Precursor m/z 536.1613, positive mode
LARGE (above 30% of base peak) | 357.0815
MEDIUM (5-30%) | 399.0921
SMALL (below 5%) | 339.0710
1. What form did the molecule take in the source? [M+NH4]+
2. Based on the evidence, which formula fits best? C21H26O15
3. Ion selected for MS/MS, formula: C21H30NO15+
4. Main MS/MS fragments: 399.0921 C17H19O11+; 357.0815 C15H17O10+; 339.0710 C15H15O9+
5. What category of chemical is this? Phenylpropanoids and polyketides > Coumarins and derivatives > Coumarin glycosides
6. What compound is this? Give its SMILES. OC1C(c2c(O)c(OC3OC(CO)C(O)C(O)C3O)c3oc(=O)ccc3c2O)OC(CO)C(O)C1O
7. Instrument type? Orbitrap ID-X
8. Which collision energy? NCE 20%
